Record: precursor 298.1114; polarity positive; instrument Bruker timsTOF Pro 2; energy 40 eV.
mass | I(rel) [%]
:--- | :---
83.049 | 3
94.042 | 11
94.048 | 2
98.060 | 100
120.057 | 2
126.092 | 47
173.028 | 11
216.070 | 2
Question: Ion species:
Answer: [M+H]+
Question: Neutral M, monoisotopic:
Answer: 297.1035
Question: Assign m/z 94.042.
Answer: C6H6O+
Question: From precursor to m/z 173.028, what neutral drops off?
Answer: C7H11NO
Question: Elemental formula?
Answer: C14H19NO4S
Question: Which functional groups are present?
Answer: amide; benzene ring
Question: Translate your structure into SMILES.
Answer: CS(=O)(=O)c1ccc(OCCNC(=O)C2CCC2)cc1
